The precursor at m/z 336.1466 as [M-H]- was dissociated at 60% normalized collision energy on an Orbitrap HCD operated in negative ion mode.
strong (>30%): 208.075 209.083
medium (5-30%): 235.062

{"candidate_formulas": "C18H19N5O2 (0.0 ppm), C10H21ClFN9O (-0.8 ppm), C15H23ClF3N3 (+1.8 ppm), C13H20ClN9 (+2.5 ppm), C13H22F3N5S (-2.7 ppm); 19 CHNOPSFCl formulas within 5 ppm", "formula": "C18H19N5O2", "precursor_ion": "C18H18N5O2-", "fragments": "235.062 C13H7N4O-; 209.083 C12H9N4-; 208.075 C12H8N4-", "smiles": "c1(-c2nc3ccc(NC(=O)C4(N)CCOCC4)cc3[nH]2)ccccn1"}
